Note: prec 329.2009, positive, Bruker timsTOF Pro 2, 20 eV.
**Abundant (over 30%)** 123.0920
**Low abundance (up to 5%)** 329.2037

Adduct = [M+H]+
Formula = C15H28N4O2S
Smiles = CCCS(=O)(=O)NC1CCN(Cc2c(C)nn(C)c2C)CC1
